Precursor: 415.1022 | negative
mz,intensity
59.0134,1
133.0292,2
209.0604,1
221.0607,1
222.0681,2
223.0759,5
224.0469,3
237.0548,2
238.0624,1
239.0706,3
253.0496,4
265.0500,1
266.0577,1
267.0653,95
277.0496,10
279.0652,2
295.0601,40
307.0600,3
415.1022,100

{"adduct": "[M-H]-", "formula": "C21H20O9", "fragments": "295.0601 C17H11O5-; 277.0496 C17H9O4-; 267.0653 C16H11O4-", "class": "Isoflavonoid C-glycosides", "np_class": "Shikimates and Phenylpropanoids; Isoflavonoids; Isoflavones", "name": "Puerarin", "smiles": "O=c1c(-c2ccc(O)cc2)coc2c(C3OC(CO)C(O)C(O)C3O)c(O)ccc12", "main_genus": "Pueraria", "instrument": "Orbitrap ID-X", "collision_energy": "merged NCE 20/45/60"}
